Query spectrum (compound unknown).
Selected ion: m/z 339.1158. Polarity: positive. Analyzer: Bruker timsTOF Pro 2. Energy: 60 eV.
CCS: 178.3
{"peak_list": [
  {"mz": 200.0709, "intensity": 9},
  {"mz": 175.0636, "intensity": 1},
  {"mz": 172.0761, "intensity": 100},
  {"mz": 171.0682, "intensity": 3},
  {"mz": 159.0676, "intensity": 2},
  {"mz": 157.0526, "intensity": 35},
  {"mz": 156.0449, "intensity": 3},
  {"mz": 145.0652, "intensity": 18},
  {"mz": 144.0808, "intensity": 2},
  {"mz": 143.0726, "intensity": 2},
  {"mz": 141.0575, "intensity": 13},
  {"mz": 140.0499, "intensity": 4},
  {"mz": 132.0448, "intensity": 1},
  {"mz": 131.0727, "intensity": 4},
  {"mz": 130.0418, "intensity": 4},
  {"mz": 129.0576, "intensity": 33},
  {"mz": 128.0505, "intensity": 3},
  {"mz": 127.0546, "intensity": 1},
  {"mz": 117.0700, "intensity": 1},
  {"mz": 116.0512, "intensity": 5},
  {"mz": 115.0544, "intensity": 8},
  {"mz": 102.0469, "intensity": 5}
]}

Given [M+H]+, one obtains M = 339.1158 - 1.0073 = 338.1085 Da.
82 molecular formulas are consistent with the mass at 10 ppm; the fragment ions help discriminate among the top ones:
C11H14N8O5 -0.6 ppm, 100%
C16H16F2N2O4 +2.1 ppm, 100%
C12H18N8S2 -3.1 ppm, 100%
Fragment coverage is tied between C16H16F2N2O4 and C11H14N8O5; the assignment is C16H16F2N2O4 (+2.1 ppm, RDBE 9).
Fragment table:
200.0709 C12H10NO2+, loss of C4H7F2NO2
172.0761 C11H10NO+, loss of C5H7F2NO3
171.0682 C11H9NO+, loss of C5H8F2NO3
157.0526 C10H7NO+, loss of C6H10F2NO3
140.0499 C10H6N+, loss of C6H11F2NO4
131.0727 C9H9N+, loss of C7H8F2NO4
129.0576 C9H7N+, loss of C7H10F2NO4
These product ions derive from C(C(F)F)C(NC(=O)c1cc2ccc(OC)cc2nc1C)C(=O)O, molecular formula C16H16F2N2O4.
